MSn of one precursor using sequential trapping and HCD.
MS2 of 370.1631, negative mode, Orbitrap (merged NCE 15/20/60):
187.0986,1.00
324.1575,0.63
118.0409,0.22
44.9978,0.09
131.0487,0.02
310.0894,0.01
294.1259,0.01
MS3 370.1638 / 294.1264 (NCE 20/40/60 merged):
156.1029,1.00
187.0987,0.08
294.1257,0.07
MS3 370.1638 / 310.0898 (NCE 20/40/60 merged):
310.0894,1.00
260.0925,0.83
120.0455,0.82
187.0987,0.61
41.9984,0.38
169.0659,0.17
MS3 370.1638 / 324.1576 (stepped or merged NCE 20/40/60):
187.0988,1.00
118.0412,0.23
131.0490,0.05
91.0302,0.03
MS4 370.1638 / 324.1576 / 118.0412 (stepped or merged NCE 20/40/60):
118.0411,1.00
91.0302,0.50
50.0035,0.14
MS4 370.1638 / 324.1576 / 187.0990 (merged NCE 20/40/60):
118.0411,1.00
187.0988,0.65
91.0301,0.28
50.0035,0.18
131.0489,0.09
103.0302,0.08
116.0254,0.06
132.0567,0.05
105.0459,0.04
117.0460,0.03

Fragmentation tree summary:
C17H20N7O3-, minus CH2O2 gives C16H18N7O-, minus C10H14N4O gives C6H4N3-
C17H20N7O3-, minus CH2O2 gives C16H18N7O-, minus C6H7N3O gives C10H11N4-
The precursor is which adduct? [M+HCOO]-
Based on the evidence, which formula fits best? C16H19N7O
Report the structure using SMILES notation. CCn1cc(NC(=O)N2CCN(c3ccc(C#N)cn3)CC2)cn1
